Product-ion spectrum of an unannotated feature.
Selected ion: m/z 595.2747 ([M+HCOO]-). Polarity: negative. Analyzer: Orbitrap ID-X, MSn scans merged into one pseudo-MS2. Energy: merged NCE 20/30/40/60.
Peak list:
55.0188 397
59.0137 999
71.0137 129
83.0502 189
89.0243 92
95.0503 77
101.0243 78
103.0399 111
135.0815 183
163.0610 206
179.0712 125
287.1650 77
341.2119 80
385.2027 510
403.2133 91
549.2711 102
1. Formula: C29H42O10
2. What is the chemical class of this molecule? Steroids and steroid derivatives
3. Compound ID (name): Convallatoxin
4. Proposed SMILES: CC1OC(OC2CCC3(C=O)C4CCC5(C)C(C6=CC(=O)OC6)CCC5(O)C4CCC3(O)C2)C(O)C(O)C1O
5. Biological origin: Convallaria majalis, Antiaris toxicaria and others
